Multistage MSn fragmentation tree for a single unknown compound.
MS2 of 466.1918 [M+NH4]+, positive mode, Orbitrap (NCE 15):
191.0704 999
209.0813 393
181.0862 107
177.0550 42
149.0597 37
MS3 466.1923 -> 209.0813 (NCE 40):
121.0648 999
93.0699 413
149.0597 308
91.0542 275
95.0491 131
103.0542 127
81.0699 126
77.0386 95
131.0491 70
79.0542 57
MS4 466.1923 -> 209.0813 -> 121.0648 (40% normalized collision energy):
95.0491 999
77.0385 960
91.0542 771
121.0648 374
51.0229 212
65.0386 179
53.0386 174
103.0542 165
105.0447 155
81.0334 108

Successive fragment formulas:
C19H32NO12+ -(C8H19NO8)-> C11H13O4+ -(C3H4O3)-> C8H9O+
1. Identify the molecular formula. C19H28O12
2. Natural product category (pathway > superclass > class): Terpenoids; Monoterpenoids; Iridoids monoterpenoids
3. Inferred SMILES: COC(=O)C1=COC(OC2OC(CO)C(O)C(O)C2O)C2C1C(O)CC2(C)OC(C)=O
4. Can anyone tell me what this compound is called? 8-O-Acetyl shanzhiside methyl ester
5. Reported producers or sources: Barleria lupulina, Barleria prionitis and others
